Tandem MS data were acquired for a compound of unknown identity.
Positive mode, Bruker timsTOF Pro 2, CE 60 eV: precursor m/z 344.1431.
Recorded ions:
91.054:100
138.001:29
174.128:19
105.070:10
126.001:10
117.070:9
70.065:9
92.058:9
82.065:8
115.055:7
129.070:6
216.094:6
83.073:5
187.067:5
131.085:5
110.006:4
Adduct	[M+H]+
Precursor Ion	C18H22N3O2S+
Fragments	174.128 C12H16N+, 138.001 C6H4NOS+, 91.054 C7H7+
Diagnostic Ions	91.054 = benzyl/tropylium; 70.065 = pyrrolinium (proline/pyrrolidine immonium)
Formula	C18H21N3O2S
Rdbe	10
Smiles	c1(CC2CCCN2CC(=O)Nc2sccc2C(N)=O)ccccc1
